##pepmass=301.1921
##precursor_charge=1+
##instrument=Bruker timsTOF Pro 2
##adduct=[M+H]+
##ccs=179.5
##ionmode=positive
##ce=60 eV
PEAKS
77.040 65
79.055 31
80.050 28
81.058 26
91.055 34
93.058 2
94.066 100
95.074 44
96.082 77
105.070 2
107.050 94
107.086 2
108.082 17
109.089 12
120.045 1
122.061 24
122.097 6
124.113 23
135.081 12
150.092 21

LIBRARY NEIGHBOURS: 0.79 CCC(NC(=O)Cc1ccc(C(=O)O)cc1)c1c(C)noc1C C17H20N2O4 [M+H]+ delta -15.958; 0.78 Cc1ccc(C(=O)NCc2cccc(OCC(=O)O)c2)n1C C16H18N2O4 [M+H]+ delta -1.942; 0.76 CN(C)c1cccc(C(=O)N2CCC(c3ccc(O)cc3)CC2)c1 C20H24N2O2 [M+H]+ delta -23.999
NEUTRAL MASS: 300.1838
FORMULA: C18H24N2O2
GROUPS: amide; benzene ring
SMILES: CCOc1cccc(CNC(=O)c2cc(C)n(CC)c2C)c1
